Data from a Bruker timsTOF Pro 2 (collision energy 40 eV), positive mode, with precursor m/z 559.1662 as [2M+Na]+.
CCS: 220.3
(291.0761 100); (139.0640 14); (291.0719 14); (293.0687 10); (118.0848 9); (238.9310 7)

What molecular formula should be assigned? C12H16N2O3S. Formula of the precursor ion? C24H32N4NaO6S2+. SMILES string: CCNS(=O)(=O)c1ccc(N2CCCC2=O)cc1.
